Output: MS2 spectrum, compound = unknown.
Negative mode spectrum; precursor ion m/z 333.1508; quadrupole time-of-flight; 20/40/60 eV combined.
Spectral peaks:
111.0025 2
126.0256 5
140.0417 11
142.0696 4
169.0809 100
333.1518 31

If [M-H]- is correct, the neutral compound is 333.1508 + 1.0073 = 334.1581 Da.
Elemental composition C15H22N6OS (+1.5 ppm, RDBE 8), picked from 43 formulas within 10 ppm.
Explained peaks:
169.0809 C8H13N2S-, loss of C7H8N4O
142.0696 C7H12NS-, loss of C8H9N5O
140.0417 C6H8N2S-, loss of C9H13N4O
126.0256 C5H6N2S-, loss of C10H15N4O
What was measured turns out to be CCCc1nc(NC(=O)NCc2nnc3n2CCC3)sc1CC, i.e. C15H22N6OS.
